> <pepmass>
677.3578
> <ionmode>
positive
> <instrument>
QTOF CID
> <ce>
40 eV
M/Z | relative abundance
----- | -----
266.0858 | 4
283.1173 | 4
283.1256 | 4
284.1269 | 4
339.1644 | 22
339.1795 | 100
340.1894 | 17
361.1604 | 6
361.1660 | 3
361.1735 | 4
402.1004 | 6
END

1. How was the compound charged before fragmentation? [2M+H]+
2. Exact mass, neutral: 338.1743
3. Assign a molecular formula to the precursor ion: C38H45N8O4+
4. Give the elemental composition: C19H22N4O2
5. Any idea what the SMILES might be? C1CC1c1nccc(C(=O)Nc2ccc(C(=O)NC(C)CC)cc2)n1
